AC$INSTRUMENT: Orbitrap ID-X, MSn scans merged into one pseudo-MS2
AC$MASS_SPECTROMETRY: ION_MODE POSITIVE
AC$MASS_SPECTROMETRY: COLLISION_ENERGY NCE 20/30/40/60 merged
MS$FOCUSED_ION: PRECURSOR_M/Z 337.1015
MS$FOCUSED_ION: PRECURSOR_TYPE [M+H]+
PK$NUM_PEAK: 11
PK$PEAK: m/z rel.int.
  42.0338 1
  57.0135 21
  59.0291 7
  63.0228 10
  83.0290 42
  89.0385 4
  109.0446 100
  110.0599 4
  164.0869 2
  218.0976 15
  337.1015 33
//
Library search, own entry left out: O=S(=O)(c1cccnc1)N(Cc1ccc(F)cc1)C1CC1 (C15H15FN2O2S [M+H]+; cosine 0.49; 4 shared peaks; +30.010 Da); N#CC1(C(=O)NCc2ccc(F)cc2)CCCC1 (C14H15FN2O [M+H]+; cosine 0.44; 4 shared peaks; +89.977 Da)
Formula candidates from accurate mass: C13H22Cl2N4S (0.0 ppm), C16H17FN2O3S (-0.5 ppm), C17H21O3PS (-2.0 ppm), C9H17FN8OS2 (-2.5 ppm), C13H15F3N2O5 (+2.7 ppm); 46 CHNOPSFCl formulas within 5 ppm
Formula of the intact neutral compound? C16H17FN2O3S
Identify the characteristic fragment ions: 109.0446 = fluorobenzyl
Proposed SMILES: Cc1cc(OC2CN(S(=O)(=O)Cc3ccc(F)cc3)C2)ccn1
